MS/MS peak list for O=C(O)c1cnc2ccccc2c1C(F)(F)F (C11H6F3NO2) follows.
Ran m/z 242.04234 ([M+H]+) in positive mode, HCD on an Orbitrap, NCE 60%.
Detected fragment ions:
- high [above 30% of base peak]: 129.05725 148.05569 151.03538 154.02866 178.04647 198.05259
- mid [5-30%]: 121.04476 128.04945 145.02585 158.04013 169.02609 176.03085 194.04123 196.03690 214.04764
- low [below 5%]: 164.05064
